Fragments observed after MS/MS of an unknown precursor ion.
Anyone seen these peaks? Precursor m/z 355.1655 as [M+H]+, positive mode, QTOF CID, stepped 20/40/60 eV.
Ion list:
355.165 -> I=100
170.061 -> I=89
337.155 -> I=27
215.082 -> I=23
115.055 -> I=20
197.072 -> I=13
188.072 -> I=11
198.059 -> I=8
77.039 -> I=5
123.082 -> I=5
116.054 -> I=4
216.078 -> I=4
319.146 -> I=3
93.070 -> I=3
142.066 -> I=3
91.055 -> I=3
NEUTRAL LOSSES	H2O (water) to 337.155, H4O2 (two waters) to 319.146
FORMULA	C20H22N2O4
SMILES	N(C(=O)c1cc(Oc2ccccc2)ccn1)C1CC(O)C12CCOCC2
